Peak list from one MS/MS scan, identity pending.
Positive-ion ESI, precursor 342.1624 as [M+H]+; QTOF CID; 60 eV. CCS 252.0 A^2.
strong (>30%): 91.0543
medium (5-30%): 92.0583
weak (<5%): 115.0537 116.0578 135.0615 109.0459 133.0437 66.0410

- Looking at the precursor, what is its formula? C19H21FN3O2+
- Exercise: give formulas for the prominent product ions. 115.0537 C9H7+, 91.0543 C7H7+
- What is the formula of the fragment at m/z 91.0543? C7H7+
- Give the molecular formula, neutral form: C19H20FN3O2
- Total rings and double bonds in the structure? 11
- Which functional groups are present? amide, urea, benzene ring, aryl fluoride
- Top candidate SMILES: O=C(CNC(=O)NC1CC1c1cccc(F)c1)NCc1ccccc1
- Compound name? N-benzyl-2-({[2-(3-fluorophenyl)cyclopropyl]carbamoyl}amino)acetamide
